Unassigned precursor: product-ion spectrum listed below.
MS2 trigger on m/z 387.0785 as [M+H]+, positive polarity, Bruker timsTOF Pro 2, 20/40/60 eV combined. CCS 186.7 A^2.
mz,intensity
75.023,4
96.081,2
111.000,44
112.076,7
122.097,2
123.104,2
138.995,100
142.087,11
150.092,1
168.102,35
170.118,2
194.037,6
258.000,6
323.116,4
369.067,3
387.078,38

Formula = C16H19ClN2O5S
Smiles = C1(S(=O)(=O)N2CCCC(C(=O)O)C2)CN(C(=O)c2cccc(Cl)c2)C1
